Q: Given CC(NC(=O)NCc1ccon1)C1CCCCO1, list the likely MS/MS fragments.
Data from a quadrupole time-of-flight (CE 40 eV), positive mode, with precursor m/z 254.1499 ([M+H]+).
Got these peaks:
67.053 (2), 70.029 (28), 71.049 (5), 82.028 (34), 93.071 (3), 95.085 (26), 99.056 (100), 111.082 (2), 113.097 (25), 130.122 (7)
CCS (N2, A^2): 153.9
